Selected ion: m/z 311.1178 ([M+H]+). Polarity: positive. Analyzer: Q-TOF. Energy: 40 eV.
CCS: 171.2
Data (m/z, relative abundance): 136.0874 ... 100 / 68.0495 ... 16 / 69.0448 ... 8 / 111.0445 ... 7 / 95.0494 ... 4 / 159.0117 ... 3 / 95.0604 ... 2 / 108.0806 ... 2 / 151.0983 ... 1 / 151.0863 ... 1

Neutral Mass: 310.1100
Precursor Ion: C13H19N4O3S+
Fragments: 159.0117 C6H7O3S+; 136.0874 C7H10N3+; 95.0494 C6H7O+; 68.0495 C4H6N+
Formula: C13H18N4O3S
Rdbe: 7
Groups: sulfonamide, furan
Smiles: c1(C)cc(S(=O)(=O)NC2CCCn3nc(C)nc32)c(C)o1
